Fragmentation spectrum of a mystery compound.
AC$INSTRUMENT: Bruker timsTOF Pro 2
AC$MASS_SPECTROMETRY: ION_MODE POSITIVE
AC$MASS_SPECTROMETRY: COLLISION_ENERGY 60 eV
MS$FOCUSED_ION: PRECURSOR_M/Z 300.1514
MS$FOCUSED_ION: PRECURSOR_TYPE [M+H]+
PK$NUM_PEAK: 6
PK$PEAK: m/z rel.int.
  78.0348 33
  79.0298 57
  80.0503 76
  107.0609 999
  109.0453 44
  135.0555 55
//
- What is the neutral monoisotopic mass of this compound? 299.1434
- Determine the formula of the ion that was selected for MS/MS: C17H19FN3O+
- What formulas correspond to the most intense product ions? 135.0555 C7H7N2O+, 109.0453 C7H6F+, 107.0609 C6H7N2+
- Formula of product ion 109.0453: C7H6F+
- Which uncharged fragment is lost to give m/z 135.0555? C10H12FN
- Informative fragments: 109.0453 = fluorobenzyl
- Determine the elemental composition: C17H18FN3O
- Rings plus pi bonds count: 10
- Which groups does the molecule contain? amide; benzene ring; pyrrolidine; pyrimidine; aryl fluoride
- Deduced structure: O=C(CCc1ncccn1)N1CCCC1c1cccc(F)c1
